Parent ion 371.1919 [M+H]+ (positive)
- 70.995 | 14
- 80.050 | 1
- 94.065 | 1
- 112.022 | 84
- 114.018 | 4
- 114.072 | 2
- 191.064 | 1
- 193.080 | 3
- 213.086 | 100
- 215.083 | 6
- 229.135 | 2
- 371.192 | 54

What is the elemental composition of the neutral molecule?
C17H27FN4O2S
Precursor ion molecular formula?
C17H28FN4O2S+
Peak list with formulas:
213.086 C10H14FN2S+
Give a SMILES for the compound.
Cc1nc(CN2CC(F)CC2CN(C)CC(=O)N2CCOCC2)cs1
Which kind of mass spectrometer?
Bruker timsTOF Pro 2
CE:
20/40/60 eV combined
CCS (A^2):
186.9
